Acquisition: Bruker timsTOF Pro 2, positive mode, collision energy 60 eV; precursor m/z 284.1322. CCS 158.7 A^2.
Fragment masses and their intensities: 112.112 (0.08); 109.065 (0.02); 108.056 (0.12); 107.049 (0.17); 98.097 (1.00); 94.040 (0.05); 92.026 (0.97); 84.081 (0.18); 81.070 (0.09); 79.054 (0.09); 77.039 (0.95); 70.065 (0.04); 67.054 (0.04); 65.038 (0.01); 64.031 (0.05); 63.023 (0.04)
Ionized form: [M+H]+. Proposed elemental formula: C14H21NO3S. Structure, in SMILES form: COc1cccc(S(=O)(=O)N2C(C)CCCC2C)c1. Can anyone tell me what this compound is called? 1-(3-methoxybenzenesulfonyl)-2,6-dimethylpiperidine.
